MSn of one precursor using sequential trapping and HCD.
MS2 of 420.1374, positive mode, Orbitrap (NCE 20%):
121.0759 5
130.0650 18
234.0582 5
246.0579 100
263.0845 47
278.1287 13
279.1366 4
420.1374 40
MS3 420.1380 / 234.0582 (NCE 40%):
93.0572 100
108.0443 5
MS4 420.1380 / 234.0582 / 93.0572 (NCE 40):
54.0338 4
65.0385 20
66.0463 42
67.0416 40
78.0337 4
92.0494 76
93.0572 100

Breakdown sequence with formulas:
C23H22N3O3S+, minus C11H10N2O gives C12H12NO2S+, minus C6H5O2S gives C6H7N+
How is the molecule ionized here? [M+H]+
Write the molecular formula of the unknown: C23H21N3O3S
Compound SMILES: O=C(Cc1c[nH]c2ccccc12)NCC(c1cccnc1)S(=O)(=O)c1ccccc1
